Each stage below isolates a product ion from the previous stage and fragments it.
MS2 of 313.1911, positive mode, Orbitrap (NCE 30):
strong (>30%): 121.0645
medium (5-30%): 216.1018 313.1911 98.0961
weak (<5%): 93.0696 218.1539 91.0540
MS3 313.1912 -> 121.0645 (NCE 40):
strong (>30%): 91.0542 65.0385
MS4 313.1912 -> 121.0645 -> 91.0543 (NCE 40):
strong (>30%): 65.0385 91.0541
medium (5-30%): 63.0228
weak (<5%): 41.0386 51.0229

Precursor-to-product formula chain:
C19H25N2O2+ -(C11H16N2O)-> C8H9O+ -(CH2O)-> C7H7+
Precursor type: [M+H]+
Candidate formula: C19H24N2O2
Proposed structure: COc1ccccc1CN1CCCC(COc2ccncc2)C1
